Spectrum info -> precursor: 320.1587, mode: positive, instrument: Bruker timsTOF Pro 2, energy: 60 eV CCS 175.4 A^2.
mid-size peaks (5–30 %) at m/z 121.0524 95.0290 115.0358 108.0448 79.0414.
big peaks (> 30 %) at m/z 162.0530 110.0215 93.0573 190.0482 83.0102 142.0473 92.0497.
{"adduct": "[M+H]+", "candidate_formulas": "C14H20F3N3O2 (+2.1 ppm), C10H22N7O3P (-2.4 ppm), C12H25N5OS2 (+4.3 ppm), C7H17F4N9O (+6.9 ppm), C13H22FN3O5 (-9.2 ppm); 32 CHNOPSFCl formulas within 10 ppm", "formula": "C14H20F3N3O2", "smiles": "C(Oc1ccc(CN(C)CC(=O)NC(C)C)cn1)C(F)(F)F", "name": "2-[methyl({[6-(2,2,2-trifluoroethoxy)pyridin-3-yl]methyl})amino]-N-(propan-2-yl)acetamide"}
